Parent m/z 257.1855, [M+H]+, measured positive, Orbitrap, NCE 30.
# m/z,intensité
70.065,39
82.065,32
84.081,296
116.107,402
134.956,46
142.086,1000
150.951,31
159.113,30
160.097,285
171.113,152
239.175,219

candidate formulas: C13H24N2O3 (-1.8 ppm)
formula: C13H24N2O3
diagnostic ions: 84.081 = tetrahydropyridinium (piperidine type)
smiles: COC1CCCN(C(=O)NCCC2(O)CCC2)C1
